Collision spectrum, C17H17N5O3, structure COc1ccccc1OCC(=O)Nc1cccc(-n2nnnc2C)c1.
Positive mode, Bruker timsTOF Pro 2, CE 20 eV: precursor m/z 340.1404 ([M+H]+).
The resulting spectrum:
W 0-5%: 107.050, 146.072, 158.072, 133.077, 148.063, 171.080, 174.066
M 5-30%: 189.089, 145.076
S 30-100%: 160.087, 297.124, 147.079, 188.082, 122.037, 137.060, 340.141
